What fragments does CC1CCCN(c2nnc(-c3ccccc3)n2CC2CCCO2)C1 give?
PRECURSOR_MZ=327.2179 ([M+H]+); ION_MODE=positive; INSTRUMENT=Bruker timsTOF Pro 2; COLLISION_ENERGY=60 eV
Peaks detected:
104.049:147 119.061:138 144.056:273 161.083:356 173.083:999 199.098:167 241.145:198 243.161:163
Ion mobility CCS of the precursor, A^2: 178.0
